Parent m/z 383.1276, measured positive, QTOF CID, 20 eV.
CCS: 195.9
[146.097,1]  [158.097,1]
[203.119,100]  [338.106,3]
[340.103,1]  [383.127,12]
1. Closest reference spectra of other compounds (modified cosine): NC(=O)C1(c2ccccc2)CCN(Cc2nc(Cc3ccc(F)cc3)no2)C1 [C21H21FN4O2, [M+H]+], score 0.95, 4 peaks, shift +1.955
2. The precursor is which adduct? [M+H]+
3. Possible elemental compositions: C20H19ClN4O2 (+1.8 ppm), C18H24ClN2O3P (-2.6 ppm), C10H19FN8O5S (+5.3 ppm), C10H22F4N6OS2 (-7.7 ppm), C15H17ClF2N8 (-7.7 ppm); 149 CHNOPSFCl formulas within 10 ppm
4. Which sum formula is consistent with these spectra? C20H19ClN4O2
5. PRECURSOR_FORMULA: C20H20ClN4O2+
6. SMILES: NC(=O)C1(c2ccccc2)CCN(Cc2nc(-c3ccc(Cl)cc3)no2)C1
